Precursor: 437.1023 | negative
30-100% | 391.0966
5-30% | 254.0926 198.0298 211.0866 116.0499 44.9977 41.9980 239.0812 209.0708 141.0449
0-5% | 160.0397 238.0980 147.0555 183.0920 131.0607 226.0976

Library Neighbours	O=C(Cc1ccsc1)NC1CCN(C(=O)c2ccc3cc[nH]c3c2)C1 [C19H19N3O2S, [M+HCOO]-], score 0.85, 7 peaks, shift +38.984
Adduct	[M+HCOO]-
Formula	C21H17ClN4O2
Fragments	391.0966 C21H16ClN4O2-; 116.0499 C8H6N-; 41.9980 CNO-
Groups	amide; benzene ring; indole; pyrrolidine; aryl chloride
Smiles	O=C(c1cccc2[nH]ccc12)N1CCCC1c1nc(-c2cccc(Cl)c2)no1
Name	4-{2-[3-(3-CHLOROPHENYL)-1,2,4-OXADIAZOL-5-YL]PYRROLIDINE-1-CARBONYL}-1H-INDOLE
Instrument	Orbitrap ID-X
Collision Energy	merged NCE 15/20/60
